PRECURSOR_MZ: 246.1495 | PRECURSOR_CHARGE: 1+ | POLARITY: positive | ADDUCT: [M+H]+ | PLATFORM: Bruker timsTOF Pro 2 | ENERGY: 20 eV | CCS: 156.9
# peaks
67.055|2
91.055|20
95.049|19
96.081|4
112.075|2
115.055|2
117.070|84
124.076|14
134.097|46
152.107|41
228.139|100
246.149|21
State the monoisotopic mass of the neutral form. 245.1416
Key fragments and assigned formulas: 228.139 C15H18NO+, 152.107 C9H14NO+, 134.097 C9H12N+, 117.070 C9H9+, 91.055 C7H7+
Assign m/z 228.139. C15H18NO+
Determine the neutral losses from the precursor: H2O (water) to 228.139
What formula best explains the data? C15H19NO2
Identify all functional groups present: amide, alcohol, benzene ring
Enter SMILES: O=C(NCC(CO)c1ccccc1)C1CC=CC1
